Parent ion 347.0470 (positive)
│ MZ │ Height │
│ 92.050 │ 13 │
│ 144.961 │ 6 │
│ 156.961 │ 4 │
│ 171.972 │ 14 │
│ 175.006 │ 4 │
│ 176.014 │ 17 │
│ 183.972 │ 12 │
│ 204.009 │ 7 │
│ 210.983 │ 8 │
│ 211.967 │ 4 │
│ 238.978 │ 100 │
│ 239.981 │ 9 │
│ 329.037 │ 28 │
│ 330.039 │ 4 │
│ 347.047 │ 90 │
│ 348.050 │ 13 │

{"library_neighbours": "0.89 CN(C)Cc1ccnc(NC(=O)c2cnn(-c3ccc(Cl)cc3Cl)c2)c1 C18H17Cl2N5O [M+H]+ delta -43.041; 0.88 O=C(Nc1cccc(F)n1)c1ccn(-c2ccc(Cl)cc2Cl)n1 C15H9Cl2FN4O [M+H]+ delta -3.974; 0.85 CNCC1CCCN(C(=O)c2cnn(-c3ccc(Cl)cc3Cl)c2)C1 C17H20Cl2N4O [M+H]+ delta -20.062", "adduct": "[M+H]+", "neutral_mass": "346.0388", "formula": "C16H12Cl2N4O", "precursor_ion": "C16H13Cl2N4O+", "fragments": "329.037 C16H11Cl2N4+; 238.978 C10H5Cl2N2O+; 92.050 C6H6N+", "rdbe": "12", "smiles": "Cc1cccnc1NC(=O)c1cnn(-c2ccc(Cl)cc2Cl)c1", "instrument": "Bruker timsTOF Pro 2", "collision_energy": "stepped 20/40/60 eV", "ccs": "181.1"}
